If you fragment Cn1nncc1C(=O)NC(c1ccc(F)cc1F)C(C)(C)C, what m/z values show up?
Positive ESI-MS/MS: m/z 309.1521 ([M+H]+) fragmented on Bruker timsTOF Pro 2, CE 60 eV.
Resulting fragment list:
mz,intensity
127.0365,100
84.0564,59
142.0477,36
101.0394,29
121.0459,21
141.0523,20
115.0362,7
101.0206,7
107.0301,6
150.0361,4
83.0484,4
75.0232,3
Collision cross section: 175.0
